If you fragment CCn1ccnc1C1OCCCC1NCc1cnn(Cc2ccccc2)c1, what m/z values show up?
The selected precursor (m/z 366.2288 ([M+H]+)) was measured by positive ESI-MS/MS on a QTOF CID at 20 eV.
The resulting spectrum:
91.055	0.040 <C7H7+>
171.092	1.000 <C11H11N2+>
177.103	0.021 <C10H13N2O+>
194.129	0.062 <C10H16N3O+>
208.145	0.069 <C11H18N3O+>
267.160	0.031
366.229	0.827 <C21H28N5O+>
